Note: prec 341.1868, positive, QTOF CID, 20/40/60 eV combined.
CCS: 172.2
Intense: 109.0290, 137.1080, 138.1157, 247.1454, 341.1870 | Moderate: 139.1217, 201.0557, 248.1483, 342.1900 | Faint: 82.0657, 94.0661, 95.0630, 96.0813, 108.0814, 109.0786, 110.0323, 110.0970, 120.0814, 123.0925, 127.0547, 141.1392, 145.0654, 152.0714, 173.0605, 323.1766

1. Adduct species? [M+H]+
2. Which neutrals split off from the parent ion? H2O (water) to 323.1766
3. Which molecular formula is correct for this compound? C20H24N2O3
4. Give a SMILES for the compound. O=C(c1occc1COc1ccccc1)N1CCN2CCCCC2C1
